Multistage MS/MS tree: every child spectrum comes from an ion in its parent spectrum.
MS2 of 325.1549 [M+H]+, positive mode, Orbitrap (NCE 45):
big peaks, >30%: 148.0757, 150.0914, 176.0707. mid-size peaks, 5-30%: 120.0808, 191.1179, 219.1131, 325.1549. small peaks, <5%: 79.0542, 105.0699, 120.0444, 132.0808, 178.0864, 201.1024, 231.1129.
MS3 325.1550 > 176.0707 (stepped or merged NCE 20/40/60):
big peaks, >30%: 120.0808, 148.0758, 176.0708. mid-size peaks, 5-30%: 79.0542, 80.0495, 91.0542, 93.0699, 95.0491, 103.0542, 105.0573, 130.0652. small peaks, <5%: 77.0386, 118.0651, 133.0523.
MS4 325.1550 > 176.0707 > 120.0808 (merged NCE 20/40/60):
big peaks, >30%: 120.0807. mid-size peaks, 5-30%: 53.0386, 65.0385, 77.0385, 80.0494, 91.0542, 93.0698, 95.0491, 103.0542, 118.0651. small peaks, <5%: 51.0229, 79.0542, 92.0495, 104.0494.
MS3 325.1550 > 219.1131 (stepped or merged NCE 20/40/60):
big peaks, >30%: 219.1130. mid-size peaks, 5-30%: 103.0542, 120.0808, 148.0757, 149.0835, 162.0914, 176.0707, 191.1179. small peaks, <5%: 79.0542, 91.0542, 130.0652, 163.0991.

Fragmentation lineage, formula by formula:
C19H21N2O3+ -(C9H11NO)-> C10H10NO2+ -(C2O2)-> C8H10N+
C19H21N2O3+ -(C7H6O)-> C12H15N2O2+
Q: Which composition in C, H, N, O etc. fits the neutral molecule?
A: C19H20N2O3
Q: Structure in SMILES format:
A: O=C(c1cc(=O)[nH]c2c1CCCC2)N1CCOc2ccccc2C1
